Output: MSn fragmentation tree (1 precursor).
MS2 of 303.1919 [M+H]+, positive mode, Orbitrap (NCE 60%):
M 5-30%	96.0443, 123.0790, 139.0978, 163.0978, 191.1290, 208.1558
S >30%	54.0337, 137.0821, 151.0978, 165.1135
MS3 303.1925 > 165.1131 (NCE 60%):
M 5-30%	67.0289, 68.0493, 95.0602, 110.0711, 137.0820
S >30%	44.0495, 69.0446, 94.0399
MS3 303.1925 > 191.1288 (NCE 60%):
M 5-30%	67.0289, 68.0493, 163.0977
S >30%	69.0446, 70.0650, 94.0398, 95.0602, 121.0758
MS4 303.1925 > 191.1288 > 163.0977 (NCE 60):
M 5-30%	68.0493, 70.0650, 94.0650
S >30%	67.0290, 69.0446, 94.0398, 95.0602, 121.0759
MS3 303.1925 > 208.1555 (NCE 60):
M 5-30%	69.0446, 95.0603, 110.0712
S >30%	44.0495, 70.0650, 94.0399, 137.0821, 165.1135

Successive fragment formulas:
C15H23N6O+ -(C7H10N2O)-> C8H13N4+
C15H23N6O+ -(C5H8N2O)-> C10H15N4+ -(C2H4)-> C8H11N4+
C15H23N6O+ -(C5H5NO)-> C10H18N5+
What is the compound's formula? C15H22N6O
Proposed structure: CCNc1nccc(N2CCN(Cc3cnoc3C)CC2)n1
